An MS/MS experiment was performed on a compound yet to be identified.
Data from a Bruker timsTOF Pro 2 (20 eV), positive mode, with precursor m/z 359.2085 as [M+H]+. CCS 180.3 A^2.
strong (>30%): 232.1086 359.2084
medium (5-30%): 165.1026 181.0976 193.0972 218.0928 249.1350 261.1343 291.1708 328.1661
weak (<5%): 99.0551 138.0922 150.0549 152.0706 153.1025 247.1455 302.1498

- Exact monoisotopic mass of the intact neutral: 358.2005
- What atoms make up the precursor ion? C19H27N4O3+
- Key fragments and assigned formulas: 328.1661 C18H22N3O3+; 291.1708 C16H23N2O3+; 261.1343 C13H17N4O2+; 249.1350 C12H17N4O2+; 232.1086 C12H14N3O2+; 218.0928 C11H12N3O2+; 193.0972 C10H13N2O2+; 181.0976 C9H13N2O2+
- Determine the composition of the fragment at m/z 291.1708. C16H23N2O3+
- Mass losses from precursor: CH5N (methylamine) to 328.1661
- Identify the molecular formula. C19H26N4O3
- Rings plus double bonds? 9
- Structural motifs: amide; tertiary amine; furan; pyrazole
- Any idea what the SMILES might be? CN1CCN(C(=O)c2ccc(Cn3cccn3)o2)CCC12CCOCC2
